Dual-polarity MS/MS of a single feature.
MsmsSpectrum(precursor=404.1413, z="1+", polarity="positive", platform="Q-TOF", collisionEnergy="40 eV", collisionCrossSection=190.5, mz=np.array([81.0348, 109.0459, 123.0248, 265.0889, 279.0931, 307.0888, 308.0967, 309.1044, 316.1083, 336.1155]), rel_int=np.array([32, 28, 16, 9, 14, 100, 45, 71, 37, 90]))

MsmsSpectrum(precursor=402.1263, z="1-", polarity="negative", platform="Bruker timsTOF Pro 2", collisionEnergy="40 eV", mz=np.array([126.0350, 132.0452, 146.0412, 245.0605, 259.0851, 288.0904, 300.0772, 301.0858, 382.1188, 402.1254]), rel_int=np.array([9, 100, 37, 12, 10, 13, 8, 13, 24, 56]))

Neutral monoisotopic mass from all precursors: 403.1340 from 404.1413 as [M+H]+, 403.1336 from 402.1263 as [M-H]-.
1. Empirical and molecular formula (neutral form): C23H18FN3O3
2. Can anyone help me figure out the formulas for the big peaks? from the [M+H]+ precursor, 336.1155 C19H15FN3O2+, 316.1083 C19H14N3O2+, 309.1044 C18H14FN2O2+, 308.0967 C18H13FN2O2+, 307.0888 C18H12FN2O2+
3. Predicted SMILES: Cc1ccc(O)c(-c2n[nH]c3c2C(c2ccccc2F)N(Cc2ccco2)C3=O)c1
